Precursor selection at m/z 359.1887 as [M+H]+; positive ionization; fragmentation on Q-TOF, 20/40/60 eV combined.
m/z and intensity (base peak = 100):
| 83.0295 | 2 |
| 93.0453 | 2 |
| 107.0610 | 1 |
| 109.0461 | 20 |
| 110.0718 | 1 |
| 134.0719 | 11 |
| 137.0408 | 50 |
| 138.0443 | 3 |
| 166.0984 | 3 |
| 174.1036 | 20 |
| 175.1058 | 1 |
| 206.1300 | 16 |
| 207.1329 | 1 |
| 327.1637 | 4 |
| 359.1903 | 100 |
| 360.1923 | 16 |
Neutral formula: C19H23FN4O2
Structure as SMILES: O=C(NCC1CC(OC)CN1c1cc(C)ncn1)c1ccc(F)c(C)c1
